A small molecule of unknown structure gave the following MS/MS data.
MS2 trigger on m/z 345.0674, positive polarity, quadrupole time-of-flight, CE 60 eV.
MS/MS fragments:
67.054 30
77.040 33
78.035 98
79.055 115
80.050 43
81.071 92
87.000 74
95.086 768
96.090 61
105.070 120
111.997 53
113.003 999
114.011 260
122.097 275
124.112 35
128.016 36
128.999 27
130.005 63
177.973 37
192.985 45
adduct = [M+H]+
formula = C14H17ClN2O4S
smiles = O=C(O)C1CC2CCCCC2N1S(=O)(=O)c1cncc(Cl)c1
